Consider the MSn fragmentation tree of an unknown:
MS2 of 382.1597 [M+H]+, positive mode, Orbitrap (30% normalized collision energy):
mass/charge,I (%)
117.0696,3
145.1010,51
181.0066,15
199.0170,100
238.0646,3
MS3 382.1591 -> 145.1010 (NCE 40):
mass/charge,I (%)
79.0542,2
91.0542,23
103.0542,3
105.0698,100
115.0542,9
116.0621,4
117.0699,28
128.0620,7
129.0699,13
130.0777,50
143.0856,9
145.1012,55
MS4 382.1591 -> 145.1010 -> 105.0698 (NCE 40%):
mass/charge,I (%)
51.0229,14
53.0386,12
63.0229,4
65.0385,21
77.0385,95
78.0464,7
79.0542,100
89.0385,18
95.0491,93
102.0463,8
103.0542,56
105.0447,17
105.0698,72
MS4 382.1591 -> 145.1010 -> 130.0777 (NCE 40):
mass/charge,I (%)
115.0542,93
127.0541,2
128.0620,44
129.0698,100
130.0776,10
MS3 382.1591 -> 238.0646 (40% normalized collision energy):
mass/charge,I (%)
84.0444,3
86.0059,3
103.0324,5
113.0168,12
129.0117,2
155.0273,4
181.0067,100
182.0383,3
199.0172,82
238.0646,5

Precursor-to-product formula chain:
C21H24N3O2S+ -(C10H11N3O2S)-> C11H13+ -(C3H4)-> C8H9+
C21H24N3O2S+ -(C10H11N3O2S)-> C11H13+ -(CH3)-> C10H10+
C21H24N3O2S+ -(C11H12)-> C10H12N3O2S+
{"formula": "C21H23N3O2S", "smiles": "S1CCn2c1ncc(C(=O)N(C1CC1)C1CC(c3ccccc3C)C1)c2=O"}
